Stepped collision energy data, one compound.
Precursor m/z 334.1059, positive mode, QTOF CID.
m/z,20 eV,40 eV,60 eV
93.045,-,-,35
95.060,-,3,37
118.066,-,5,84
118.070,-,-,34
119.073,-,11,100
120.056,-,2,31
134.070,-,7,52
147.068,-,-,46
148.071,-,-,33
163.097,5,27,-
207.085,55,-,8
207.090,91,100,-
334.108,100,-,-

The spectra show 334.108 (C15H17ClN5O2+) as the strongest signal at low energy, with 119.073 (C8H9N+) taking its place at high energy.
- Fragmented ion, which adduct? [M+H]+
- MS2 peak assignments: 119.073 C8H9N+, 118.066 C8H8N+
- Which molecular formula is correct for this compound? C15H16ClN5O2
- Any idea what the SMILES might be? Cn1c(=O)c2c(ncn2CCNc2ccc(Cl)cc2)n(C)c1=O
- Compound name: 7-{2-[(4-chlorophenyl)amino]ethyl}-1,3-dimethyl-2,3,6,7-tetrahydro-1H-purine-2,6-dione
